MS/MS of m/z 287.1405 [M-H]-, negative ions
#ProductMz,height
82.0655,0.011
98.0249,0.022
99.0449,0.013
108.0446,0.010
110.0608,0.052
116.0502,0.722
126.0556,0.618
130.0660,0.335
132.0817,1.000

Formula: C16H20N2O3
Smiles: CC1Cc2ccccc2N1C(=O)CN1CCCC1C(=O)O
Instrument: Bruker timsTOF Pro 2
Collision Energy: 40 eV
Ccs: 181.0
